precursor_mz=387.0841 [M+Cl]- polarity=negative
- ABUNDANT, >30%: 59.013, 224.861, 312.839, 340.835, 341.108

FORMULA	C16H15F3N4O2
PRECURSOR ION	C16H15ClF3N4O2-
GROUPS	amide; benzene ring; trifluoromethyl
SMILES	CC1(C)c2cccc(C(=O)NO)c2CN1c1cnc(C(F)(F)F)cn1
INSTRUMENT	Orbitrap ID-X
COLLISION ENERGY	stepped or merged NCE 15/20/60
